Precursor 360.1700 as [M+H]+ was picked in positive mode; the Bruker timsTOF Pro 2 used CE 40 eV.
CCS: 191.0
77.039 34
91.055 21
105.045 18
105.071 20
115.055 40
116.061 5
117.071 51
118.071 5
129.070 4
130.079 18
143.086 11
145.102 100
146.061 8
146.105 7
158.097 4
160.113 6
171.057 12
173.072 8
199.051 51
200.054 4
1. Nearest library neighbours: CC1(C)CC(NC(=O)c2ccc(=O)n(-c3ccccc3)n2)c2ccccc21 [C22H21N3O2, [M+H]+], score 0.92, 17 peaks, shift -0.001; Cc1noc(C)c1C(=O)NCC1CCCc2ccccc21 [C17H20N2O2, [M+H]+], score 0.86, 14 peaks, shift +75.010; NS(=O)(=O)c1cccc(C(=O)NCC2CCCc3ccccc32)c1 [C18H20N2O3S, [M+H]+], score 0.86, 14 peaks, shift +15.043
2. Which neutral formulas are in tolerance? C17H22ClN7 (+0.6 ppm), C22H21N3O2 (-1.8 ppm), C15H26N3O5P (+4.8 ppm), C11H29N5O4S2 (-9.4 ppm), C15H23F2N5OS (+10.0 ppm); 64 CHNOPSFCl formulas within 10 ppm
3. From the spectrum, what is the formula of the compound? C22H21N3O2
4. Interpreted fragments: 199.051 C11H7N2O2+; 145.102 C11H13+; 117.071 C9H9+; 115.055 C9H7+; 77.039 C6H5+
5. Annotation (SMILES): n1(-c2ccccc2)nc(C(=O)N2Cc3ccccc3CC2CC)ccc1=O
